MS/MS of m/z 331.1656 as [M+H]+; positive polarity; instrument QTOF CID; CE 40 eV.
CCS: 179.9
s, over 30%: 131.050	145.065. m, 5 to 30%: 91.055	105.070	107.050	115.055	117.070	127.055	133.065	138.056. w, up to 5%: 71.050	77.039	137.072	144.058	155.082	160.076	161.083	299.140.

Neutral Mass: 330.1580
Formula: C18H22N2O4
Groups: amide, methoxy, benzene ring
Smiles: CCCc1cc(C(=O)NC2(COC)COc3ccccc3C2)no1
